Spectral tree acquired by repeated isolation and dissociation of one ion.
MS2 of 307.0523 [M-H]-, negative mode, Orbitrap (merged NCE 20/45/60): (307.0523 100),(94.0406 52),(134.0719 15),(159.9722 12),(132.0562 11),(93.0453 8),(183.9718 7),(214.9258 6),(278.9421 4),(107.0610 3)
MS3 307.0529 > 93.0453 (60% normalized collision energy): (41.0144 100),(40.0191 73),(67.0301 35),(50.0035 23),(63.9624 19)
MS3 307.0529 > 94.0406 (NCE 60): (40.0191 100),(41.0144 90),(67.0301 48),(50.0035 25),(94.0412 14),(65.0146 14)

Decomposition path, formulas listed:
C14H13Cl2N4- -(C9H8Cl2N2)-> C5H5N2-
C14H13Cl2N4- -(C10H9Cl2N)-> C4H4N3-
1. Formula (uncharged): C14H14Cl2N4
2. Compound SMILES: Clc1ccc(N2CCC(Nc3cnccn3)C2)cc1Cl
